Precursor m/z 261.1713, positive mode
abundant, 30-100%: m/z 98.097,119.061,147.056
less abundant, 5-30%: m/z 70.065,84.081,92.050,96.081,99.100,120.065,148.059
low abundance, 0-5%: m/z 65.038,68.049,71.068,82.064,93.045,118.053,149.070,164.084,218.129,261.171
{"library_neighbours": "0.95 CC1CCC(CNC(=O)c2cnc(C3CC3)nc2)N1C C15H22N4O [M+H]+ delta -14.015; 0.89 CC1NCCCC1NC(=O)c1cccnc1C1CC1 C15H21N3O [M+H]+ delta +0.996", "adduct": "[M+H]+", "candidate_formulas": "C14H20N4O (+1.2 ppm), C11H21FN4O2 (-3.2 ppm), C13H25ClN2O (-5.8 ppm); 8 CHNOPSFCl formulas within 10 ppm", "formula": "C14H20N4O", "fragments": "147.056 C8H7N2O+; 119.061 C7H7N2+; 98.097 C6H12N+", "diagnostic_ions": "70.065 = pyrrolinium (proline/pyrrolidine immonium)", "smiles": "CN1CCCC1CNC(=O)c1cnc(C2CC2)nc1", "instrument": "Bruker timsTOF Pro 2", "collision_energy": "40 eV", "ccs": "167.5"}
